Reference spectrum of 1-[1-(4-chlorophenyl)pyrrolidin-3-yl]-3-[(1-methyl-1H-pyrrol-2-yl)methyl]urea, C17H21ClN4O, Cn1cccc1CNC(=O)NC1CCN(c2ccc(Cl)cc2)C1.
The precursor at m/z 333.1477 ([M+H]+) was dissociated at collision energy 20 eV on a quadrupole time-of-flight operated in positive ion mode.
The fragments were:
strong (>30%): 94.066
medium (5-30%): 197.085 223.064 252.091 333.149
weak (<5%): 180.059
